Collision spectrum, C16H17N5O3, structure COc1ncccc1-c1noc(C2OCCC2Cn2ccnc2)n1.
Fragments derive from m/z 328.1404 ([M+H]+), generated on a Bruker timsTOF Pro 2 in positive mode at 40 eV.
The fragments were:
78.034 (13, C5H4N+), 80.049 (4, C5H6N+), 83.049 (7, C5H7O+), 97.040 (4, C4H5N2O+), 105.045 (4, C6H5N2+), 119.024 (3, C6H3N2O+), 120.031 (4), 121.039 (9, C6H5N2O+), 132.056 (14, C7H6N3+), 133.076 (4, C8H9N2+), 134.072 (3, C7H8N3+), 135.043 (9), 135.055 (5, C7H7N2O+), 146.035 (4, C7H4N3O+), 148.051 (8, C7H6N3O+), 150.067 (16, C7H8N3O+), 161.022 (14), 162.067 (100, C8H8N3O+), 176.046 (21, C8H6N3O2+), 260.102 (5, C13H14N3O3+)
Ion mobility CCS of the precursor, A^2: 170.9
